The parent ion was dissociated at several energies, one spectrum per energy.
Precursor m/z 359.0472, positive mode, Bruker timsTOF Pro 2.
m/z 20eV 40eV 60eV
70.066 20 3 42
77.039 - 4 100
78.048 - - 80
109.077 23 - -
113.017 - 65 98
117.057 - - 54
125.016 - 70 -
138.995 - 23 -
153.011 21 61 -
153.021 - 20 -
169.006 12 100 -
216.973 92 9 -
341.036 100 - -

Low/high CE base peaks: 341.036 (C14H14ClN2O4S+) / 77.039 (C6H5+).
Adduct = [M+H]+
Fragments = 341.036 C14H14ClN2O4S+; 216.973 C8H6ClO3S+; 169.006 C6H5N2O2S+; 138.995 C7H4ClO+; 125.016 C7H6Cl+; 113.017 C4H5N2S+; 109.077 C6H9N2+; 77.039 C6H5+
Formula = C14H15ClN2O5S
Smiles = Cc1c(C(=O)O)cc(Cl)cc1S(=O)(=O)N1CC(=O)N(C2CC2)C1
Name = 5-chloro-3-[(3-cyclopropyl-4-oxoimidazolidin-1-yl)sulfonyl]-2-methylbenzoic acid
